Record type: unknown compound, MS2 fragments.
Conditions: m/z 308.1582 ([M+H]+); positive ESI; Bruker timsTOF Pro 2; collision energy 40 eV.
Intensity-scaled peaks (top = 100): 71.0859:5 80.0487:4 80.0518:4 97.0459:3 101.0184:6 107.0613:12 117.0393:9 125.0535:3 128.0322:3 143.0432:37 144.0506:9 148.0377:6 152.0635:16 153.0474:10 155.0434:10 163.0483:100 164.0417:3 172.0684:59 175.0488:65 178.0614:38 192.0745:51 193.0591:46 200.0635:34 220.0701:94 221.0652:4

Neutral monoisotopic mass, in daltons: 307.1508
Formula, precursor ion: C13H21F3N3O2+
What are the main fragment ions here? 220.0701 C8H9F3N3O+; 175.0488 C7H6F3N2+; 163.0483 C6H6F3N2+
Formula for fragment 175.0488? C7H6F3N2+
For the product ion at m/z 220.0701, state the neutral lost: C5H12O
State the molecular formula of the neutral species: C13H20F3N3O2
Ring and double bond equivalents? 4
Groups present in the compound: amide, alcohol, pyrazole, trifluoromethyl
Tentative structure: CCC(C)(C)NC(=O)Cn1cc(CCO)c(C(F)(F)F)n1
